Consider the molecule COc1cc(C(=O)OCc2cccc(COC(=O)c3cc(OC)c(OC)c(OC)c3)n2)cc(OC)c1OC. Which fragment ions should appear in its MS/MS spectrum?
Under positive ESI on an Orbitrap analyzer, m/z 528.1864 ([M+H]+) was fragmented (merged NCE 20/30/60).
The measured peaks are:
79.0541[0.04]; 81.0334[0.02]; 81.0698[0.02]; 95.0491[0.02]; 109.0648[0.03] [C7H9O+]; 122.0362[0.02] [C7H6O2+]; 124.0519[0.04] [C7H8O2+]; 139.0754[0.08] [C8H11O2+]; 152.0470[0.11] [C8H8O3+]; 167.0706[0.03] [C9H11O3+]; 185.0813[0.05] [C9H13O4+]; 195.0654[1.00] [C10H11O4+]
